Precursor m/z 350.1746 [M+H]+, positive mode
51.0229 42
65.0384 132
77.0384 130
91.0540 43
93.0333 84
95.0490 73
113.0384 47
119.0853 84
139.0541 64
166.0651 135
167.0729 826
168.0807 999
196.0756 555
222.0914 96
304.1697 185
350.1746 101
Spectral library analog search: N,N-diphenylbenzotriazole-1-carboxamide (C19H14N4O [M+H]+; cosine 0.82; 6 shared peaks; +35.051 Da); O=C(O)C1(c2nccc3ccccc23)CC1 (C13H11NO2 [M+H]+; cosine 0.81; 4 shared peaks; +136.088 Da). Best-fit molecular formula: C22H23NO3. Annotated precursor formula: C22H24NO3+. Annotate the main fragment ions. 304.1697 C21H22NO+, 196.0756 C13H10NO+, 168.0807 C12H10N+, 167.0729 C12H9N+, 166.0651 C12H8N+. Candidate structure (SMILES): CC12CCC(C(=O)N(c3ccccc3)c3ccccc3)(OC1=O)C2(C)C. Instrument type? Orbitrap ID-X, MSn scans merged into one pseudo-MS2. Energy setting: NCE 20/30/40/60 merged.
